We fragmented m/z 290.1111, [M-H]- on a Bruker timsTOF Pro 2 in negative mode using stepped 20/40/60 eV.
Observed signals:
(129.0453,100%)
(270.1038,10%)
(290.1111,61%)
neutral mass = 291.1183
neutral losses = FH (hydrogen fluoride) to 270.1038
formula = C15H15F2N3O
rdbe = 9
groups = amide, pyridine
smiles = O=C(NC1CCC(F)(F)CC1)c1ccnc2ccncc12
